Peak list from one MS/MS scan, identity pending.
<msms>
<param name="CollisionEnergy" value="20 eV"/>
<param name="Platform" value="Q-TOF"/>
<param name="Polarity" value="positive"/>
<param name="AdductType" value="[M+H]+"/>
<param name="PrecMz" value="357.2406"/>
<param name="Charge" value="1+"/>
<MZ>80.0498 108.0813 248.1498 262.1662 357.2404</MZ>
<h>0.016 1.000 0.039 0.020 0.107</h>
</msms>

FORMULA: C19H28N6O
SMILES: CCn1ccc(CNC2CCN(c3nc(C(=O)NC)nc(C)c3C)C2)c1
